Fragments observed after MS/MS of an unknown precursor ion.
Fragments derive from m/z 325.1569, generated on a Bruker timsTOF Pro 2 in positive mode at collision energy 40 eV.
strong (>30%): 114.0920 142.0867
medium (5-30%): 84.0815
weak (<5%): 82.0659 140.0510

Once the [M+H]+ adduct is accounted for, M = 325.1569 - 1.0073 = 324.1496 Da.
Formula: C16H21FN2O4, +3.4 ppm, RDBE 7 (one of 43 candidates at 10 ppm).
Explained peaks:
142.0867 C7H12NO2+, loss of C9H10FNO2
114.0920 C6H12NO+, loss of C10H10FNO3
84.0815 C5H10N+, loss of C11H12FNO4
82.0659 C5H8N+, loss of C11H14FNO4
Parts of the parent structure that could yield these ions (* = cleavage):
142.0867 *CN1CCCC1C(=O)OC
114.0920 *CN1CCCC1C(*)=O
84.0815 *CN1CCCC1*
82.0659 *CN1CCCC1*
Correct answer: COC(=O)C1CCCN1CCC(=O)Nc1ccc(OC)c(F)c1 with formula C16H21FN2O4
